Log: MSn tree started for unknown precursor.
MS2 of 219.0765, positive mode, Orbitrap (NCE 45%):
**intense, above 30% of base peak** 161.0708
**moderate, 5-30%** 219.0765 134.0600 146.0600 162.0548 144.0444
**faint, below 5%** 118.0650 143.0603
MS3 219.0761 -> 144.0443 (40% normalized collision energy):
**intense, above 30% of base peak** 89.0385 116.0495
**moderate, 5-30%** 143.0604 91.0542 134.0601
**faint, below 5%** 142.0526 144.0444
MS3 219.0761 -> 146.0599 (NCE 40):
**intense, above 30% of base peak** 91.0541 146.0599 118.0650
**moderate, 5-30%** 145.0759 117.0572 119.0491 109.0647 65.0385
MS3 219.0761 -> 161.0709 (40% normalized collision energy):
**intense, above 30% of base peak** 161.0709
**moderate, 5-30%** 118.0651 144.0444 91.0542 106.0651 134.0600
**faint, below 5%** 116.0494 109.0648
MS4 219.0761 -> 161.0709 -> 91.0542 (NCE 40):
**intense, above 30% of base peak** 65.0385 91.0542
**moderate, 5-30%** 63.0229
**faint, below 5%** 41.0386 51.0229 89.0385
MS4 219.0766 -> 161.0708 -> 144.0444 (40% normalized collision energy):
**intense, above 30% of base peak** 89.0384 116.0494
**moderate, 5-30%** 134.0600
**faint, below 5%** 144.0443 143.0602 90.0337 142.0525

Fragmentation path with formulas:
C11H11N2O3+ -(C2H5NO2)-> C9H6NO+
C11H11N2O3+ -(C2H2O2)-> C9H9N2O+ -(H3N)-> C9H6NO+
Adduct: [M+H]+
Formula: C11H10N2O3
Smiles: Cc1cccc2c(=O)n(CC(=O)O)cnc12
